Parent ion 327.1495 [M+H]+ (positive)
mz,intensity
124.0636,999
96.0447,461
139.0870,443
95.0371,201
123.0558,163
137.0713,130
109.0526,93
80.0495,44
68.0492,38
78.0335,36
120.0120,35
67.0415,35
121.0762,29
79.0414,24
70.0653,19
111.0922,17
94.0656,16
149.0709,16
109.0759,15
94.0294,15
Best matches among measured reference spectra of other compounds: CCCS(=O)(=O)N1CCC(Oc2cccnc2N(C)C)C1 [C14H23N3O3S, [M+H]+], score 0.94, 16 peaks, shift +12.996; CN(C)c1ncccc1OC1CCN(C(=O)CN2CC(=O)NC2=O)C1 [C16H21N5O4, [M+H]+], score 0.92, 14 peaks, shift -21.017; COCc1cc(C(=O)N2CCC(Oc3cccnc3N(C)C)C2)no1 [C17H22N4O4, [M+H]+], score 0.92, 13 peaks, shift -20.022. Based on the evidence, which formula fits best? C14H22N4O3S. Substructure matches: sulfonamide, pyridine, pyrrolidine. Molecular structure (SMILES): CN(C)c1ncccc1OC1CCN(S(=O)(=O)N2CCC2)C1. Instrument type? Bruker timsTOF Pro 2. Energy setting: 60 eV. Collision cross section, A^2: 167.5.
